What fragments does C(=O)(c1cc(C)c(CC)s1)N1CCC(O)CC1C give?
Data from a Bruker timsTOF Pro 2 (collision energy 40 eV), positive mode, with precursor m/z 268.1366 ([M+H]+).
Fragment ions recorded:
153.0375 100 C8H9OS+
138.0138 8 C7H6OS+
91.0544 6
110.0186 5 C6H6S+
155.0340 5
125.0421 3 C7H9S+
81.0700 2 C6H9+
